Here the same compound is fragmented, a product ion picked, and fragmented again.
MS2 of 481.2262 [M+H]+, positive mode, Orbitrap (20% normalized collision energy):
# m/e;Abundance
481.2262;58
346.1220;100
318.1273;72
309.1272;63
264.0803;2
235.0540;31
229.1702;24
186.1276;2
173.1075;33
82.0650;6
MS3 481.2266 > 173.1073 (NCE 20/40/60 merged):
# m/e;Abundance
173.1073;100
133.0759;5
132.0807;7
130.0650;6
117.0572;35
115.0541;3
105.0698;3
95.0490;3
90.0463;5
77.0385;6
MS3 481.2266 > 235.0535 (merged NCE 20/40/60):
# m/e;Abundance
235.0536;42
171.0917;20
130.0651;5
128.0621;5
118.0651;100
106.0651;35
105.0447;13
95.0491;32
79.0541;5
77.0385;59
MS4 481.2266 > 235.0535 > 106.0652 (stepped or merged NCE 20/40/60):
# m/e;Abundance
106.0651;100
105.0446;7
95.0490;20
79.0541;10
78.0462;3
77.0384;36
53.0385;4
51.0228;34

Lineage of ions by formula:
C26H33N4O3S+ -(C15H20N2O3S)-> C11H13N2+
C26H33N4O3S+ -(C15H22N2O)-> C11H11N2O2S+
formula: C26H32N4O3S
smiles: Cc1cc(C)c(NC(=O)C2CCN(S(=O)(=O)c3c(C)nn(-c4ccccc4)c3C)CC2)c(C)c1
name: 1-[(3,5-DIMETHYL-1-PHENYL-1H-PYRAZOL-4-YL)SULFONYL]-N-(2,4,6-TRIMETHYLPHENYL)PIPERIDINE-4-CARBOXAMIDE
